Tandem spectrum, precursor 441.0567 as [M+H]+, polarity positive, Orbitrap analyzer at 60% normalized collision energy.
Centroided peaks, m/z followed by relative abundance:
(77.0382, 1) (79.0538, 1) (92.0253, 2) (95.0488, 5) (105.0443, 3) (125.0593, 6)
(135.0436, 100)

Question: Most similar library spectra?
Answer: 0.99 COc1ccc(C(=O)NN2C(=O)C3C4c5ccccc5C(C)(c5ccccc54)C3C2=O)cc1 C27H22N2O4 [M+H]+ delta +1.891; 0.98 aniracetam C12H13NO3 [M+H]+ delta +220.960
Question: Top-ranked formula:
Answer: C20H17BrN4O3
Question: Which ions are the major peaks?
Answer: 135.0436 C8H7O2+; 95.0488 C6H7O+
Question: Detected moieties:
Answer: amide; methoxy; benzene ring; aryl bromide
Question: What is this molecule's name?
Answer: N-[(4-BROMOPHENYL)METHYL]-3-(4-METHOXYBENZAMIDO)PYRAZINE-2-CARBOXAMIDE
Question: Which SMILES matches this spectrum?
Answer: c1cc(CNC(=O)c2nccnc2NC(=O)c2ccc(OC)cc2)ccc1Br
